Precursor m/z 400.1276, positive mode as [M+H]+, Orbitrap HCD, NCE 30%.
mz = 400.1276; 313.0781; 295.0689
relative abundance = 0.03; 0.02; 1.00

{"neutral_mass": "399.1206", "formula": "C18H17F4N3O3", "fragments": "295.0689 C14H10F3N2O2+", "groups": "amide, alcohol, primary amine, benzene ring, pyridine, pyrrolidine, trifluoromethyl", "smiles": "FC1CN(C(=O)c2cccc(Oc3cc(CN)cc(C(F)(F)F)n3)c2)CC1O"}
